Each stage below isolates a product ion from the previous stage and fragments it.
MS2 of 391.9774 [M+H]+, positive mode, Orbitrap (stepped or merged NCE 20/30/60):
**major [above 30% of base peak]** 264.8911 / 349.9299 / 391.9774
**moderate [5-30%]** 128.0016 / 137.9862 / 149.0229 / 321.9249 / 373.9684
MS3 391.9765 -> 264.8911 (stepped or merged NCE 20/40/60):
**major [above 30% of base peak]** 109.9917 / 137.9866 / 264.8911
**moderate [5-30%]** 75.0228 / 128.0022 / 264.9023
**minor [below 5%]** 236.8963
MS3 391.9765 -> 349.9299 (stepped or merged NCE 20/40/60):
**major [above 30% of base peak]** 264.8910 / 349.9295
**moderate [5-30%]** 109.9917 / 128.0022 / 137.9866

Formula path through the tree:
C11H12ClIN5O+ -(C4H9N5)-> C7H3ClIO+
C11H12ClIN5O+ -(C3H6)-> C8H6ClIN5O+
Q: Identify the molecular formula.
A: C11H11ClIN5O
Q: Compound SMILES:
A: CCCn1nnc(NC(=O)c2cc(I)ccc2Cl)n1
